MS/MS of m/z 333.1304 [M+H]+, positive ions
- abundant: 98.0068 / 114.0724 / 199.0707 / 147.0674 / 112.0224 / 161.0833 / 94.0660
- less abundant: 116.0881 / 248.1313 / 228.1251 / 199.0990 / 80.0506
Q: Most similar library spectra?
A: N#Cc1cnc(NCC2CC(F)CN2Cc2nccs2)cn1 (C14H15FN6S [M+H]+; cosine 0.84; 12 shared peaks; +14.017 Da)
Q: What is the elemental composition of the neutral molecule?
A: C15H17FN6S
Q: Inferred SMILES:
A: N1(Cc2nccs2)CC(F)CC1CN(C)c1nccnc1C#N
Q: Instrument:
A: Bruker timsTOF Pro 2
Q: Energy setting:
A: 40 eV
Q: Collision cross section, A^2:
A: 170.3
